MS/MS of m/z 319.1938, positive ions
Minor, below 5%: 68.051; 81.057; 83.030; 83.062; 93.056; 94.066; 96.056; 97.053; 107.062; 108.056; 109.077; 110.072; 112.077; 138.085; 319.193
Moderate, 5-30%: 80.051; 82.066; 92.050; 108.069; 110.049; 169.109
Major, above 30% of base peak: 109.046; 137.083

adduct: [M+H]+
candidate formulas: C14H24F2N4O2 (-0.7 ppm), C17H23FN4O (+2.9 ppm), C18H32Cl2 (-5.0 ppm), C16H27FO5 (+7.1 ppm); 18 CHNOPSFCl formulas within 10 ppm
formula: C17H23FN4O
fragments: 169.109 C7H13N4O+; 112.077 C6H10NO+; 109.046 C7H6F+; 82.066 C5H8N+
smiles: COC1CN(C(C)CCc2cccc(F)c2)CC1c1c[nH]nn1
instrument: Bruker timsTOF Pro 2
collision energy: 40 eV
ccs: 169.7
